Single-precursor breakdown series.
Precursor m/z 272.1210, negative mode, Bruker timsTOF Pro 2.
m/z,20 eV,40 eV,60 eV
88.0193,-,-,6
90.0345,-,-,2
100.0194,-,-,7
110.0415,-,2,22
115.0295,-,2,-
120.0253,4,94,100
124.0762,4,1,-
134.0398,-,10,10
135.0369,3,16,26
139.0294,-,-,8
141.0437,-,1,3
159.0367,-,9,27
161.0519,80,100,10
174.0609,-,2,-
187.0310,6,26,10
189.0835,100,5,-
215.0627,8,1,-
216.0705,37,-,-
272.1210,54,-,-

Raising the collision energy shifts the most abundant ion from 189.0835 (C11H10FN2-) to 120.0253 (C7H3FN-).
1. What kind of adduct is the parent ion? [M-H]-
2. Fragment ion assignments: 216.0705 C12H9FN2O-, 189.0835 C11H10FN2-, 187.0310 C10H4FN2O-, 161.0519 C9H6FN2-, 159.0367 C9H4FN2-, 135.0369 C7H4FN2-, 120.0253 C7H3FN-, 110.0415 C6H5FN-
3. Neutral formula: C15H16FN3O
4. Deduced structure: N#Cc1cc(F)ccc1N1CCCC1C(=O)NC1CC1
5. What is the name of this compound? 1-(2-cyano-4-fluorophenyl)-N-cyclopropylpyrrolidine-2-carboxamide
